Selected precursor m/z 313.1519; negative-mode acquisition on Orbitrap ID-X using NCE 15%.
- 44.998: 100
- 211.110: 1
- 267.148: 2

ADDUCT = [M+HCOO]-
NEUTRAL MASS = 268.1535
FORMULA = C12H20N4O3
GROUPS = amide, alcohol
SMILES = Cn1cnn(CC(=O)NCC2(O)CCCCC2)c1=O
